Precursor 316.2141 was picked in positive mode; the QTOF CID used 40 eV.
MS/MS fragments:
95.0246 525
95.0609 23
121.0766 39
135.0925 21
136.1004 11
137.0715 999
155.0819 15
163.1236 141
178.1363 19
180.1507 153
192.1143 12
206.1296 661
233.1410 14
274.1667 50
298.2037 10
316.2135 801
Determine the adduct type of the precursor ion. [M+H]+. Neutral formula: C17H25N5O. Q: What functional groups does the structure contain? amide; piperidine; imidazole. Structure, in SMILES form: CC(C)n1cnc(C(=O)N2CCCC(Cc3nccn3C)C2)c1.
